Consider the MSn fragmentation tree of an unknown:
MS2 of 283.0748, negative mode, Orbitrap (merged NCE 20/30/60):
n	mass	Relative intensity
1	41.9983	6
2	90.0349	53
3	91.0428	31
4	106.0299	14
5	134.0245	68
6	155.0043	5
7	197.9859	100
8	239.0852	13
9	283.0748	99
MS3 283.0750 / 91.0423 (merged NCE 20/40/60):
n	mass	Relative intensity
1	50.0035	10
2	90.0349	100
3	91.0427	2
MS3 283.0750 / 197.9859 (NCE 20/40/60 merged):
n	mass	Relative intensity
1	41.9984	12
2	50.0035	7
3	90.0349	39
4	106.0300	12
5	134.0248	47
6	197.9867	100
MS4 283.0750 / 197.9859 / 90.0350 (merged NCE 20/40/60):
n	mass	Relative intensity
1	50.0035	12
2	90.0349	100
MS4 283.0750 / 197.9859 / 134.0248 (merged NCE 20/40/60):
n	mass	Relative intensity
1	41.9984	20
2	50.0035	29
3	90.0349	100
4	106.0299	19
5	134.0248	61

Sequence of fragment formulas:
C12H15N2O4S-, minus C6H10NO4S gives C6H5N-
C12H15N2O4S-, minus C5H11N gives C7H4NO4S-, minus CO4S gives C6H4N-
C12H15N2O4S-, minus C5H11N gives C7H4NO4S-, minus O2S gives C7H4NO2-
{"adduct": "[M-H]-", "formula": "C12H16N2O4S", "smiles": "O=C(O)c1ccccc1NS(=O)(=O)N1CCCCC1", "name": "2-[(piperidine-1-sulfonyl)amino]benzoic acid"}
